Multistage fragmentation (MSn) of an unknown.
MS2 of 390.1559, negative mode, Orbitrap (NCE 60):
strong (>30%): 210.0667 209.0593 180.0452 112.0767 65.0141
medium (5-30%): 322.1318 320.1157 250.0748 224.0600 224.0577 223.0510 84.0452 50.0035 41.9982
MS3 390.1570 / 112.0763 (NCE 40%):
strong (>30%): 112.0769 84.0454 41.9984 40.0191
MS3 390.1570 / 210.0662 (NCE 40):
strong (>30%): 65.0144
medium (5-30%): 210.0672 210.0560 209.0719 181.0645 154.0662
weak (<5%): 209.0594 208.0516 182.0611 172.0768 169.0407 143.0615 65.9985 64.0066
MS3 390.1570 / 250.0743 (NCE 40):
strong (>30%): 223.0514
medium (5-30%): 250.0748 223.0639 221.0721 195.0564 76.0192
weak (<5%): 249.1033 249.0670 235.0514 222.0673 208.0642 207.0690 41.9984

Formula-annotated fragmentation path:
C21H20N5O3-, minus C15H10N4O2 gives C6H10NO-
C21H20N5O3-, minus C9H12N2O2 gives C12H8N3O-
C21H20N5O3-, minus C8H12O2 gives C13H8N5O-
ADDUCT: [M-H]-
FORMULA: C21H21N5O3
SMILES: O=C(c1cc2nc(-c3ccccc3)cc(=O)n2[nH]1)N1CCN(C(=O)C2CC2)CC1
